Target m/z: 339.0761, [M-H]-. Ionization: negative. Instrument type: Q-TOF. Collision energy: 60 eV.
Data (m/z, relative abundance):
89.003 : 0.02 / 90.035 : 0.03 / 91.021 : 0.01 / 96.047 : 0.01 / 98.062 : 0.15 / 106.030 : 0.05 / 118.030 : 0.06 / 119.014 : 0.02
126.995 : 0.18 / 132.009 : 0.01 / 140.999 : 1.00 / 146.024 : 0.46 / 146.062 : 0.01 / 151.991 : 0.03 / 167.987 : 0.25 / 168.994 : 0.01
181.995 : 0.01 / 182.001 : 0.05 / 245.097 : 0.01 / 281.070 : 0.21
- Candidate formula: C15H17ClN2O5
- Identified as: 2-{2-chloro-4-[2-(2-oxopiperidin-1-yl)acetamido]phenoxy}acetic acid
- Please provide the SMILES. O=C(O)COc1ccc(NC(=O)CN2CCCCC2=O)cc1Cl
